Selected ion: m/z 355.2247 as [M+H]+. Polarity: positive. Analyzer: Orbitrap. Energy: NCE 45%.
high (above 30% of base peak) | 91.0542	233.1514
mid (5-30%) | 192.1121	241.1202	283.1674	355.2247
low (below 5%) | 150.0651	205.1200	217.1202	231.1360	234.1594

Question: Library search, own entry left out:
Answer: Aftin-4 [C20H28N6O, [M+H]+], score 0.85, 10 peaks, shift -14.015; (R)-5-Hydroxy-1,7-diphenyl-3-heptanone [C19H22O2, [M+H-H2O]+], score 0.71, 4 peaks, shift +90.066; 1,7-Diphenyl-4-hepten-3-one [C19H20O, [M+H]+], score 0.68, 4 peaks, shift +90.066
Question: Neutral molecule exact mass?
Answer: 354.2168
Question: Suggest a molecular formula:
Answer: C19H26N6O
Question: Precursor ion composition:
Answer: C19H27N6O+
Question: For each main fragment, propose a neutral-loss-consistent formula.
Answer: 283.1674 C15H19N6+; 241.1202 C12H13N6+; 233.1514 C11H17N6+; 231.1360 C11H15N6+; 217.1202 C10H13N6+; 205.1200 C9H13N6+; 91.0542 C7H7+
Question: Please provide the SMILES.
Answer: CCCn1cnc2c(NCc3ccccc3)nc(NC(CC)CO)nc21
Question: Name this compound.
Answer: Ca2+ channel agonist 1
